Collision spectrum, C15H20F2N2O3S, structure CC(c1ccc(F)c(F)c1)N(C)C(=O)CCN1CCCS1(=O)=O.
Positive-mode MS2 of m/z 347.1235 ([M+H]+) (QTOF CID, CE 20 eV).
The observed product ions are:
134.0274 / 12, 141.0514 / 17, 176.0379 / 3, 189.0701 / 3, 207.0801 / 100
Collision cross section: 174.6
